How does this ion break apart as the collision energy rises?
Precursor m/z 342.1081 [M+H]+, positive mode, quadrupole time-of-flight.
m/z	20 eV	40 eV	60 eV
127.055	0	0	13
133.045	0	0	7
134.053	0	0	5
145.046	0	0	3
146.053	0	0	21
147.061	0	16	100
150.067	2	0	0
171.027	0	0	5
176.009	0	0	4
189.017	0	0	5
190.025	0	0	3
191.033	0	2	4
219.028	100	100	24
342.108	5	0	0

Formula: C18H16FN3OS
Any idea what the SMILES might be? Cc1sc(C(=O)N(C)Cc2cnccn2)cc1-c1ccc(F)cc1
